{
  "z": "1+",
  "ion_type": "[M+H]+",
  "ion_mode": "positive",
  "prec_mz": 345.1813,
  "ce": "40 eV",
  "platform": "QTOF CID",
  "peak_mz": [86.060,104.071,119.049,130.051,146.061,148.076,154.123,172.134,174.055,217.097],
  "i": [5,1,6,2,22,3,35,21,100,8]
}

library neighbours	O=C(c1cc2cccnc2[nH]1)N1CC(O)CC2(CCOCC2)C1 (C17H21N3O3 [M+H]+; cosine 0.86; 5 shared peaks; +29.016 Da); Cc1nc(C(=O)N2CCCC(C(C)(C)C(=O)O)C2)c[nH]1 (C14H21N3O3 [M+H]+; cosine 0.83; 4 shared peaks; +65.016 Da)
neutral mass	344.1736
candidate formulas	C19H24N2O4 (+1.2 ppm), C13H25N6O3P (+4.2 ppm), C12H29N2O7P (+8.1 ppm), C15H20N8O2 (+9.0 ppm); 51 CHNOPSFCl formulas within 10 ppm
formula	C19H24N2O4
fragments	174.055 C10H8NO2+; 154.123 C9H16NO+; 146.061 C9H8NO+
smiles	COc1ccc2[nH]c(C(=O)N3CCOCC3C3CCCC3O)cc2c1
